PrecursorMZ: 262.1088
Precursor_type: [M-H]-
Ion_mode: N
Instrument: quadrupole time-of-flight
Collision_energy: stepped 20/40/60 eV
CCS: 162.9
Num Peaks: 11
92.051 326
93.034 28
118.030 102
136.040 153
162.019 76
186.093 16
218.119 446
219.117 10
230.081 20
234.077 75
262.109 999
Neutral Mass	263.1158
Formula	C14H17NO4
Smiles	COC1(CC(=O)Nc2ccc(C(=O)O)cc2)CCC1
Name	4-[2-(1-methoxycyclobutyl)acetamido]benzoic acid
